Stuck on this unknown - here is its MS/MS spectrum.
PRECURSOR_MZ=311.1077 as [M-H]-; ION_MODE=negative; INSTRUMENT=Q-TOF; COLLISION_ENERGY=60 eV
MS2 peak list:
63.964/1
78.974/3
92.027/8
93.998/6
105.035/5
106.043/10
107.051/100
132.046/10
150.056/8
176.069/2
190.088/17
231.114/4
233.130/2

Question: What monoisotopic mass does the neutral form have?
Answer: 312.1144
Question: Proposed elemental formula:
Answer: C14H20N2O4S
Question: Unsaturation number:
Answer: 6
Question: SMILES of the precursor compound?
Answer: Cc1ccc(C(=O)NCC2CCN(S(C)(=O)=O)C2)c(O)c1
